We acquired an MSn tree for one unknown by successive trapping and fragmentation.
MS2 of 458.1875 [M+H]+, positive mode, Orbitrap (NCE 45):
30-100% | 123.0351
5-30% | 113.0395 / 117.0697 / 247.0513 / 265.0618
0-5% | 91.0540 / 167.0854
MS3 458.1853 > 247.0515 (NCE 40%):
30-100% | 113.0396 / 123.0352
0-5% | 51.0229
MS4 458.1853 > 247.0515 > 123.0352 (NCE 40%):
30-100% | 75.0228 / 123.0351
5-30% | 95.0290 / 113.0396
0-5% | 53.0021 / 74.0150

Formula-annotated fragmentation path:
C27H25FN3O3+ -(C15H17N)-> C12H8FN2O3+
{"formula": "C27H24FN3O3", "smiles": "COc1cc(=O)n(-c2ccc(F)cc2)nc1C(=O)NCCC(c1ccccc1)c1ccccc1"}
